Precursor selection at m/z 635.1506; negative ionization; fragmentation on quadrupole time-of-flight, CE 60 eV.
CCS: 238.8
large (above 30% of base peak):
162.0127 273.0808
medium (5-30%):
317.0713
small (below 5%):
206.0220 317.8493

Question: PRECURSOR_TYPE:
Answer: [2M-H]-
Question: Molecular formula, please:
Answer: C14H14N4O3S
Question: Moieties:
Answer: carboxylic acid, amide, piperidine, thiazole, pyrimidine
Question: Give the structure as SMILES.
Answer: O=C(O)C1CCCN(C(=O)c2csc(-c3ncccn3)n2)C1
